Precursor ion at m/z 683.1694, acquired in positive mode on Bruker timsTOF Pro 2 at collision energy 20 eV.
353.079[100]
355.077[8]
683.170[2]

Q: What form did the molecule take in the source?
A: [2M+Na]+
Q: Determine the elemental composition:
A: C14H14N6O2S
Q: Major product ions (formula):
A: 353.079 C14H14N6NaO2S+
